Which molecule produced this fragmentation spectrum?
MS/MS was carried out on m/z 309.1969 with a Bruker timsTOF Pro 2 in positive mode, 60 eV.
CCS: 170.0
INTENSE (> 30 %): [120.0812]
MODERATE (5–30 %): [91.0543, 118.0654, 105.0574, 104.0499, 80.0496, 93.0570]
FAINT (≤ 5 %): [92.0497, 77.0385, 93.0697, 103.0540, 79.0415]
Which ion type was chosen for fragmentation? [M+H]+
Formula: C20H24N2O
Q: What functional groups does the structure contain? amide; benzene ring; pyridine
Molecular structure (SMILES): CC(CNC(=O)C1(Cc2ccccc2)CCC1)c1ccncc1
